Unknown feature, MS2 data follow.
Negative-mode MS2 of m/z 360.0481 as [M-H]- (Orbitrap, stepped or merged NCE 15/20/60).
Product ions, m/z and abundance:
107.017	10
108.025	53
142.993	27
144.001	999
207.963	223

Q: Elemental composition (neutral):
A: C15H17ClFNO4S
Q: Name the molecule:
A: ethyl 6-(N-(2-chloro-4-fluorophenyl)sulfamoyl)cyclohex-1-enecarboxylate
Q: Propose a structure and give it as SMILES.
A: CCOC(=O)C1=CCCCC1S(=O)(=O)Nc1ccc(F)cc1Cl
